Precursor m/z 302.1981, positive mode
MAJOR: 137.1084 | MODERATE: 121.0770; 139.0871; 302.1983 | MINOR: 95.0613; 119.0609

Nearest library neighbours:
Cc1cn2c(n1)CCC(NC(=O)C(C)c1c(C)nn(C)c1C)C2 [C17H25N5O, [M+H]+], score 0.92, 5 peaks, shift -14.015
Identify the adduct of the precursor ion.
[M+H]+
Chemical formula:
C16H23N5O
Interpreted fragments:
137.1084 C8H13N2+, 121.0770 C7H9N2+, 95.0613 C5H7N2+
Anyone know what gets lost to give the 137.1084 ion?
C8H11N3O
Molecular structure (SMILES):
Cc1nn(C)c(C)c1C(C)C(=O)NC1CCc2nccn2C1
MS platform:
Bruker timsTOF Pro 2
Which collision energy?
40 eV
Collision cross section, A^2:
174.9
